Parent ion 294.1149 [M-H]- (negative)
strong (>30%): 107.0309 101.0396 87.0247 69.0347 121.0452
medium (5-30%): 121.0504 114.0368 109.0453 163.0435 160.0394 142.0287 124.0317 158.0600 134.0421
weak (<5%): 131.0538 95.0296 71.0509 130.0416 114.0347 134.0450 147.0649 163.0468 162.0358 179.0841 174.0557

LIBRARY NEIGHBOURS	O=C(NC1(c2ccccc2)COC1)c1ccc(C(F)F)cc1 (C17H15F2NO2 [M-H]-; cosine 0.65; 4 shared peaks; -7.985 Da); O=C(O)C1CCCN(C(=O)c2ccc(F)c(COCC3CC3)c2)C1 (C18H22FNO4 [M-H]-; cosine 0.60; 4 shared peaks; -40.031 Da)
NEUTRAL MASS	295.1220
FORMULA	C15H18FNO4
FRAGMENTS	121.0452 C8H6F-; 107.0309 C7H4F-; 69.0347 C4H5O-
SMILES	CN(CC(=O)O)C(=O)c1ccc(F)c(COCC2CC2)c1
INSTRUMENT	Bruker timsTOF Pro 2
COLLISION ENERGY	60 eV
CCS	166.4
